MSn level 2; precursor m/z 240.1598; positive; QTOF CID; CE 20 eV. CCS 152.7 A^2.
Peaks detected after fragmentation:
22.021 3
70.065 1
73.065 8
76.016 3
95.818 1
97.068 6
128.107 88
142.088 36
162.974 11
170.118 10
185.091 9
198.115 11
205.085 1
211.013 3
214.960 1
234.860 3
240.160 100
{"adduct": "[M+H-NH3]+", "formula": "C13H24N2O3", "smiles": "CCC1CN(C(=O)C2(CN)CCOCC2)CCO1"}
